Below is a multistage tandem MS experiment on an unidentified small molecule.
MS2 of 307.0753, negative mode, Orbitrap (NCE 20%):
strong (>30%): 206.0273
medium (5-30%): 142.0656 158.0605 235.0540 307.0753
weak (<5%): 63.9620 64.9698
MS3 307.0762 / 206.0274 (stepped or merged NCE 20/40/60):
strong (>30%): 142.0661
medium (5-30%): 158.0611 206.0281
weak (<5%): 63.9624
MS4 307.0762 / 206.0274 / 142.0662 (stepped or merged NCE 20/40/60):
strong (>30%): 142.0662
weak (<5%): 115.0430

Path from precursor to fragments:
C14H15N2O4S-, minus C4H7NO2 gives C10H8NO2S-, minus O2S gives C10H8N-
Question: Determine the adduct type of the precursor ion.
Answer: [M-H]-
Question: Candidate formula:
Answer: C14H16N2O4S
Question: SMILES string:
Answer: c1ccc2cc(C)cc(S(=O)(=O)N(C)C(C)C(=O)O)c2n1
Question: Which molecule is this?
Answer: (2S)-2-(N-methyl-6-methylquinoline-8-sulfonamido)propanoic acid
